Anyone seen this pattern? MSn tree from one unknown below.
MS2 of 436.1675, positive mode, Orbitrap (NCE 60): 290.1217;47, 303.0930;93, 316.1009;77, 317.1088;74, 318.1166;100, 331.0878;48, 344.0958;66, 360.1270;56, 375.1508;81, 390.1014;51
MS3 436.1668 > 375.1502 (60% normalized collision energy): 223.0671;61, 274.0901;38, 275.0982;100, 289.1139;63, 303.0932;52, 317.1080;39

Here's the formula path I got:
C24H23FN3O4+ -(CH3NO2)-> C23H20FN2O2+
Adduct	[M+H]+
Formula	C24H22FN3O4
Class	Alkaloids and derivatives / Camptothecins
Name	Exatecan
Smiles	O=C1OCc2c(cc3n(c2=O)Cc2c-3nc3cc(F)c(C)c4c3c2C(N)CC4)C1(O)CC
